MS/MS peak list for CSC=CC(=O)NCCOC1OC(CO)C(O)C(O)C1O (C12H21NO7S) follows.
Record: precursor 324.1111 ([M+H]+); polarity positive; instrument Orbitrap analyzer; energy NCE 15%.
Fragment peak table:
m=44.0494 i=2 = C2H6N+, m=101.0054 i=13 = C4H5OS+, m=145.0317 i=7 = C6H9O2S+, m=162.0582 i=100 = C6H12NO2S+
